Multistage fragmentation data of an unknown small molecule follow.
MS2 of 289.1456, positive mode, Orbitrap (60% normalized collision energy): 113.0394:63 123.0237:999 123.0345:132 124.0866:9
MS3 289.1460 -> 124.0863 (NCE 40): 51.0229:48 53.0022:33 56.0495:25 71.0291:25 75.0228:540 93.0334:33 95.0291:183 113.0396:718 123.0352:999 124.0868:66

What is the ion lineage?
C15H18FN4O+ -(C9H8FNO)-> C6H10N3+
- Adduct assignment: [M+H]+
- What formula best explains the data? C15H17FN4O
- What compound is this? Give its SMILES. Cn1ccnc1N1CCN(C(=O)c2ccc(F)cc2)CC1
